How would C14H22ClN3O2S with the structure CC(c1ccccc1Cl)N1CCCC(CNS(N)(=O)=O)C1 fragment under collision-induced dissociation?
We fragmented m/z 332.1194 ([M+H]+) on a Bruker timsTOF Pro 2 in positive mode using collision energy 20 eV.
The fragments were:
115.123,32 139.032,45 177.070,14 194.096,32 332.120,100
Ion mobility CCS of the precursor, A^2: 171.1
